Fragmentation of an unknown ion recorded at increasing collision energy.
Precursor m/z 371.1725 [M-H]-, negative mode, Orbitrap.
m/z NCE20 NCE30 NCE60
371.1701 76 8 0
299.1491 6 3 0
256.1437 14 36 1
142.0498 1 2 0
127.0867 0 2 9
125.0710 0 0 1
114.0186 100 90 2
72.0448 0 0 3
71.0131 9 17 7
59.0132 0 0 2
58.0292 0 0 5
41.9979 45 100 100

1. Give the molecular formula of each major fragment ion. 41.9979 CNO-
2. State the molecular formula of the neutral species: C19H24N4O4
3. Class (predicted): Tryptamines and derivatives
4. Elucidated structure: O=C(O)CCNC(=O)N1CCN(C(=O)CCc2c[nH]c3ccccc23)CC1
